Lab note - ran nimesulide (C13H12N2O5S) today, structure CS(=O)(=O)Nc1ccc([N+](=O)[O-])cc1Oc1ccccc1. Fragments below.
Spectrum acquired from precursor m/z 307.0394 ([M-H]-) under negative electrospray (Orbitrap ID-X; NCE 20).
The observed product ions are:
78.986, 9; 228.053, 18; 229.061, 100; 307.038, 30
